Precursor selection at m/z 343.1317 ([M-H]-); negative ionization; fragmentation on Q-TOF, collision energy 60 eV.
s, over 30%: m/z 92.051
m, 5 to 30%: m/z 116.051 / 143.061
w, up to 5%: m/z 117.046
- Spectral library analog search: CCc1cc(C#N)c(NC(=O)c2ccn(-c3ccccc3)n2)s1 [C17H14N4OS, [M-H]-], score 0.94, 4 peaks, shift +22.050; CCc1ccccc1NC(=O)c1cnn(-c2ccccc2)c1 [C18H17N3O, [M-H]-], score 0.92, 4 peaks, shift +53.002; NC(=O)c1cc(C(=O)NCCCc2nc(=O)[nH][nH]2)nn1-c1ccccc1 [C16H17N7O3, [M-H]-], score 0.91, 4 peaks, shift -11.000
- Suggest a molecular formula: C19H16N6O
- Does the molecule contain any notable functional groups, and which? amide; benzene ring; pyrazole
- Best-matching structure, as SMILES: Cn1cnnc1-c1ccc(NC(=O)c2ccn(-c3ccccc3)n2)cc1
- Molecule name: N-[4-(4-methyl-4H-1,2,4-triazol-3-yl)phenyl]-1-phenyl-1H-pyrazole-3-carboxamide
